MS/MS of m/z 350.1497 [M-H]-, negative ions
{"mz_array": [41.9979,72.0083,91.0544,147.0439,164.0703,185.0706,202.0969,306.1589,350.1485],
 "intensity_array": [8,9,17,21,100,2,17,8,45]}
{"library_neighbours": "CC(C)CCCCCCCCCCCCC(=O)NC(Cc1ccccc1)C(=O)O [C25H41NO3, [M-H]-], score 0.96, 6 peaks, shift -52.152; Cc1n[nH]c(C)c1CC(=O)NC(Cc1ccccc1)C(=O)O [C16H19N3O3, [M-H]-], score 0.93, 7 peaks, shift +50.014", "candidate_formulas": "C14H22N7O2P (-0.8 ppm), C20H24ClF2N (+1.3 ppm), C15H22ClN7O (-1.3 ppm), C20H21N3O3 (-3.7 ppm); 27 CHNOPSFCl formulas within 5 ppm", "formula": "C20H21N3O3", "precursor_ion": "C20H20N3O3-", "fragments": "306.1589 C19H20N3O-, 202.0969 C11H12N3O-, 164.0703 C9H10NO2-, 91.0544 C7H7-, 72.0083 C2H2NO2-, 41.9979 CNO-", "diagnostic_ions": "41.9979 = cyanate", "smiles": "Cn1cnc2cc(CCC(=O)NC(Cc3ccccc3)C(=O)O)ccc21", "instrument": "Orbitrap ID-X", "collision_energy": "stepped or merged NCE 20/30/60"}
